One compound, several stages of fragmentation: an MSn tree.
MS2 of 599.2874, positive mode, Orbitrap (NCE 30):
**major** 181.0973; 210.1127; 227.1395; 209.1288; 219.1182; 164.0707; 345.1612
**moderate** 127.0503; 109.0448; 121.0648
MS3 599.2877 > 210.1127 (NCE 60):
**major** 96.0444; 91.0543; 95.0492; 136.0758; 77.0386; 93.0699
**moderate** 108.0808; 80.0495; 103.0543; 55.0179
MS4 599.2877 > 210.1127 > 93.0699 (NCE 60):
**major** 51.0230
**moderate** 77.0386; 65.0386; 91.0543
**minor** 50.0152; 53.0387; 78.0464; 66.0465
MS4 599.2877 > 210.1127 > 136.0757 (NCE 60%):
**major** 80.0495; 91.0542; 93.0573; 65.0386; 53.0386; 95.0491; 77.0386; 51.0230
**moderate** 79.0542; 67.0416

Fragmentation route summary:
C31H40FN4O7+ -(C20H24FN3O4)-> C11H16NO3+ -(C4H7NO3)-> C7H9+
C31H40FN4O7+ -(C20H24FN3O4)-> C11H16NO3+ -(C3H6O2)-> C8H10NO+
- What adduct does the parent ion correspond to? [M+H]+
- What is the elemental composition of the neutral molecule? C31H39FN4O7
- What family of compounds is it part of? Organic acids and derivatives > Carboxylic acids and derivatives > Carboxylic acid derivatives
- Known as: Rupintrivir
- Structure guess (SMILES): CCOC(=O)C=CC(CC1CCNC1=O)NC(=O)C(CC(=O)C(NC(=O)c1cc(C)on1)C(C)C)Cc1ccc(F)cc1
